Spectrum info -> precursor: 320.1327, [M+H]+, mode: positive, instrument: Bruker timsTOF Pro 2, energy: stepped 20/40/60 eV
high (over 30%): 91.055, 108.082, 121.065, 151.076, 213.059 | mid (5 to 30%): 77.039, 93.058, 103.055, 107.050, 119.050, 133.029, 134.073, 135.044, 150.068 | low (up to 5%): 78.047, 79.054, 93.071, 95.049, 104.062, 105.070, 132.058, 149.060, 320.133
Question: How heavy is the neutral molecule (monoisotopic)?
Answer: 319.1242
Question: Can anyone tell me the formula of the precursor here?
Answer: C17H22NO3S+
Question: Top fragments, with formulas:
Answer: 213.059 C10H13O3S+; 134.073 C9H10O+; 108.082 C7H10N+; 107.050 C7H7O+; 103.055 C8H7+; 93.058 C6H7N+; 91.055 C7H7+; 77.039 C6H5+
Question: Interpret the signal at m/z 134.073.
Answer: C9H10O+
Question: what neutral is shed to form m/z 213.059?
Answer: C7H9N
Question: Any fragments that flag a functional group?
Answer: 91.055 = benzyl/tropylium; 77.039 = phenyl
Question: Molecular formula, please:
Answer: C17H21NO3S
Question: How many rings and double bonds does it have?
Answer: 8
Question: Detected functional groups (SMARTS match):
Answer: methoxy, aniline nitrogen, benzene ring
Question: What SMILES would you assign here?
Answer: COc1cc(C(C)Nc2cccc(C)c2)ccc1S(C)(=O)=O
